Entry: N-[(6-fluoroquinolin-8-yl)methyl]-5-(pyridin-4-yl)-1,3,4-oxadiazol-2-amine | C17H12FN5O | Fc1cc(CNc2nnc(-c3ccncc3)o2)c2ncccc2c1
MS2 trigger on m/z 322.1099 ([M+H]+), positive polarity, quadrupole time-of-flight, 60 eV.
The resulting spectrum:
160.056: 100
133.046: 27
140.051: 18
134.042: 13
159.049: 12
113.039: 3
CCS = 174.5
